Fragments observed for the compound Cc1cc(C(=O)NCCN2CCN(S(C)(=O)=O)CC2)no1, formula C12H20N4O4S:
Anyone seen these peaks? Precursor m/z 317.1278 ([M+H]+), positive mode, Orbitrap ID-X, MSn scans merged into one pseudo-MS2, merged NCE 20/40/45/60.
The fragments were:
picco 43.0178: 12.9 "C2H3O+", picco 45.0334: 14.1, picco 70.0285: 5.2 "C3H4NO+", picco 109.0395: 32.8 "C5H5N2O+", picco 110.0236: 8.5 "C5H4NO2+", picco 128.0341: 45.4
picco 153.0657: 100.0 "C7H9N2O2+", picco 317.1277: 69.7 "C12H21N4O4S+"
